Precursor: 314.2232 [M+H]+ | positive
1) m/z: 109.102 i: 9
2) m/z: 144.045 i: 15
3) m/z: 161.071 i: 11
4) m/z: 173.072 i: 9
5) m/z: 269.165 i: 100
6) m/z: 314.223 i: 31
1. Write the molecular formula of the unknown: C19H27N3O
2. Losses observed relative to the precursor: C2H7N (dimethylamine or ethylamine) to 269.165
3. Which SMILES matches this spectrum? CN(C)C1(CNC(=O)c2cccc(CC#N)c2)CCCCCC1
4. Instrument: Bruker timsTOF Pro 2
5. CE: 20 eV
6. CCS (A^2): 183.2
